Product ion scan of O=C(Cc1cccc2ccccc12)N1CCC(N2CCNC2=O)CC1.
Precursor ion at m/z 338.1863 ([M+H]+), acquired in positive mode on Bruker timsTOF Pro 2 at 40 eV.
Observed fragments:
Intense (>30%) | 84.081; 141.070; 170.129
Moderate (5-30%) | 153.103
Faint (<5%) | 87.055; 115.054; 125.071; 135.080
